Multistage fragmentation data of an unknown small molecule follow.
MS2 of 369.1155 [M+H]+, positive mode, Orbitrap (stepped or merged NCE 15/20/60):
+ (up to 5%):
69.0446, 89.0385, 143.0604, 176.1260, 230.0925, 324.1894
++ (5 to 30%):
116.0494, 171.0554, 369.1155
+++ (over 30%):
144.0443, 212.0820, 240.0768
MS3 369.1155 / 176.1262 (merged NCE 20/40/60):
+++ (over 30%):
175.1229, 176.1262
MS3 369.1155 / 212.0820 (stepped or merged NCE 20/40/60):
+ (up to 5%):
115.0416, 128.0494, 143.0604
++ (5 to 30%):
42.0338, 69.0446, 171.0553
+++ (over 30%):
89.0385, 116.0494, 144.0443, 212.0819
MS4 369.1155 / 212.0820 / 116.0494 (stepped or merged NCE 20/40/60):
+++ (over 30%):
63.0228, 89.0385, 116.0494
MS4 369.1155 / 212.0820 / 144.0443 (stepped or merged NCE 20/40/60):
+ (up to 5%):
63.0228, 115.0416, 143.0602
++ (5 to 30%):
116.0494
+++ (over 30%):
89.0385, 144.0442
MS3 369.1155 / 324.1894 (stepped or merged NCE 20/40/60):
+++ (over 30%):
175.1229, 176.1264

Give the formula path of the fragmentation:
C19H15F2N4O2+, minus C7H5F2NO gives C12H10N3O+, minus C4H4N2O gives C8H6N+
1. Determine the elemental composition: C19H14F2N4O2
2. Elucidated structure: Cc1nnc(-c2cc3ccccc3n2CC(=O)Nc2ccc(F)cc2F)o1
